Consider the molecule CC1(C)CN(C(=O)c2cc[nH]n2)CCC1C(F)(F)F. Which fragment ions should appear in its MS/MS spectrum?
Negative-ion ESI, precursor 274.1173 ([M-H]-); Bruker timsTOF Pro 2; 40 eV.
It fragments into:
254.1093 : 100.0
214.0997 : 43.3
124.0565 : 42.9
198.0668 : 40.4
140.0882 : 35.5
113.0159 : 26.4
94.0174 : 14.7
234.1063 : 11.1
67.0304 : 8.4
148.0503 : 7.2
107.0521 : 6.5
274.1131 : 6.3
92.0517 : 6.0
199.0791 : 5.8
159.0859 : 5.8
184.0869 : 5.5
Collision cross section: 158.1
